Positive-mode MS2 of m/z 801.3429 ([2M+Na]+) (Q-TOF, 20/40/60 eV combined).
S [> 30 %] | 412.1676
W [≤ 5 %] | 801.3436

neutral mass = 389.1773
formula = C20H27N3O3S
